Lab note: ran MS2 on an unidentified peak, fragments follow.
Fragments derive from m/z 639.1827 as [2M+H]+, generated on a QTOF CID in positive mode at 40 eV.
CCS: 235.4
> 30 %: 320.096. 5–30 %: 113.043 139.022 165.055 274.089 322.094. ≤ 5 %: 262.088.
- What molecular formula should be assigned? C16H17NO4S
- Putative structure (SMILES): Cc1scc(C(=O)NCc2cccc(OCC(=O)O)c2)c1C
- Name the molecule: 2-(3-{[(4,5-dimethylthiophen-3-yl)formamido]methyl}phenoxy)acetic acid
